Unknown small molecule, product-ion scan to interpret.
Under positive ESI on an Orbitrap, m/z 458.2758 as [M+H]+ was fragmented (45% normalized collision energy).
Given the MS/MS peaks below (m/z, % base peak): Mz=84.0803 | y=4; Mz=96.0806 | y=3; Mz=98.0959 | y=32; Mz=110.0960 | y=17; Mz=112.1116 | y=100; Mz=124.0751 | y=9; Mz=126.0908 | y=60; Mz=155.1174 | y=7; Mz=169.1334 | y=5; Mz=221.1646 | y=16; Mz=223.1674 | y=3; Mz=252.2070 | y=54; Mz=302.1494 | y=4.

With [M+H]+ as the ion type, we get M = 458.2758 - 1.0073 = 457.2685.
Formula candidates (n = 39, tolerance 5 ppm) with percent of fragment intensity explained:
C22H37F2N5OS -0.4 ppm, 100%
C24H35N5O4 -0.8 ppm, 100%
C19H36ClN9O2 +1.0 ppm, 100%
C22H34F3N5O2 +4.5 ppm, 100%
Result: C24H35N5O4 (-0.8 ppm, RDBE 10). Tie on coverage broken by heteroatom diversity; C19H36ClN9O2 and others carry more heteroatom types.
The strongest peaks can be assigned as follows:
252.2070 C14H26N3O+, loss of C10H10N2O3
126.0908 C7H12NO+, loss of C17H24N4O3
112.1116 C7H14N+, loss of C17H22N4O4
110.0960 C7H12N+, loss of C17H24N4O4
98.0959 C6H12N+, loss of C18H24N4O4
Pretty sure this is C(c1nc(-c2ccc(OC)c(OC)c2)no1)N1CCC(C(=O)NCC2CCCN2CC)CC1 - formula checks out as C24H35N5O4.
